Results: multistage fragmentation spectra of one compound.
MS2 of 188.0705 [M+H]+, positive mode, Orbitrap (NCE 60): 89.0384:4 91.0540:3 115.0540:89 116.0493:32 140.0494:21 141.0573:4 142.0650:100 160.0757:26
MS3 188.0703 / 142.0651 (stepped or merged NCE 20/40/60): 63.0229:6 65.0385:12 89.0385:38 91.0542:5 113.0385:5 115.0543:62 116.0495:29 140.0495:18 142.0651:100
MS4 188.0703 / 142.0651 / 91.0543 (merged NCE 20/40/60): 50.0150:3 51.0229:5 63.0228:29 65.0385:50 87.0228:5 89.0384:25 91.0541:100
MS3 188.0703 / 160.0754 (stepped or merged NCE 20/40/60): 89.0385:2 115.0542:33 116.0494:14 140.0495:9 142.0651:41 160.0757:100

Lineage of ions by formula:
C11H10NO2+, minus CH2O2 gives C10H8N+, minus C3HN gives C7H7+
C11H10NO2+, minus CO gives C10H10NO+
Question: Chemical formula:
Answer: C11H9NO2
Question: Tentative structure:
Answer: Cc1ccc2nc(C(=O)O)ccc2c1
